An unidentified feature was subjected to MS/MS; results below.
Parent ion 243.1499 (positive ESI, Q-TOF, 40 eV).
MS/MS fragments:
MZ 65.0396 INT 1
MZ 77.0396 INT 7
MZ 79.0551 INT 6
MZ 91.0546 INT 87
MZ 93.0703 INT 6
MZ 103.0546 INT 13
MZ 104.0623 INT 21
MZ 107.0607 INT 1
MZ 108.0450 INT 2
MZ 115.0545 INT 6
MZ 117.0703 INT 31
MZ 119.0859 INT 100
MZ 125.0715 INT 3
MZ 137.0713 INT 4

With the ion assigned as [M+H]+, the free molecule has mass 243.1499 - 1.0073 = 242.1426.
Candidate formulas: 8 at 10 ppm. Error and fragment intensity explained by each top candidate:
C12H19FN2O2 -1.8 ppm, 78%
C15H18N2O +2.9 ppm, 95%
C13H23O2P -3.9 ppm, 74%
C8H15FN8 +9.3 ppm, 92%
Preferred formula C15H18N2O -- +2.9 ppm, RDBE 8, strongest fragment support.
Working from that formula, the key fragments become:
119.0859 C9H11+, loss of C6H8N2O
117.0703 C9H9+, loss of C6H10N2O
104.0623 C8H8+, loss of C7H11N2O
103.0546 C8H7+, loss of C7H12N2O
91.0546 C7H7+, loss of C8H12N2O; benzyl/tropylium
So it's CCc1ccc(CNc2ccc(CO)cn2)cc1, which fits C15H18N2O.
